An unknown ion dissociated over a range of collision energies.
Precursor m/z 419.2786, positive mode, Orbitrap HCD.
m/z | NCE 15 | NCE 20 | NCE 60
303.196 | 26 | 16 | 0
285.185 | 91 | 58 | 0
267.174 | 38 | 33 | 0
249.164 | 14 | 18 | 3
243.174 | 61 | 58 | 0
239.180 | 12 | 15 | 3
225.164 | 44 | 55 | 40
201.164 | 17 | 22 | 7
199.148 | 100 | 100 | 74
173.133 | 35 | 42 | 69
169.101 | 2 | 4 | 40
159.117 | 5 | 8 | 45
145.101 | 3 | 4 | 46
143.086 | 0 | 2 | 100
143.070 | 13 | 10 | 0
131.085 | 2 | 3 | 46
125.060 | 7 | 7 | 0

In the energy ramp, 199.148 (C15H19+) starts as the base peak and 143.086 (C11H11+) ends as it.
1. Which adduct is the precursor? [M+H]+
2. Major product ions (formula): 303.196 C19H27O3+, 285.185 C19H25O2+, 267.174 C19H23O+, 249.164 C19H21+, 243.174 C17H23O+, 239.180 C18H23+, 225.164 C17H21+, 201.164 C15H21+
3. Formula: C25H38O5
4. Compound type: Lactones
5. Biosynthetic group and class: Polyketides > Cyclic polyketides
6. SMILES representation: CCC(C)(C)C(=O)OC1CC(C)C=C2C=CC(C)C(CCC3CC(O)CC(=O)O3)C21
7. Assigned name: simvastatin
